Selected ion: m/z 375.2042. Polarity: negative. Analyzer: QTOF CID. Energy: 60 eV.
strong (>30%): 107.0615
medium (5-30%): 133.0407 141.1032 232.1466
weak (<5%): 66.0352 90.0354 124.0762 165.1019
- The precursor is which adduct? [M-H]-
- Exact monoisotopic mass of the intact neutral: 376.2111
- Determine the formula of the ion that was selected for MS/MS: C19H27N4O4-
- Formula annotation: C19H28N4O4
- Please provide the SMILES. CC1C(C(=O)Nc2cccc(NC(N)=O)c2)CCCN1C(=O)OC(C)(C)C
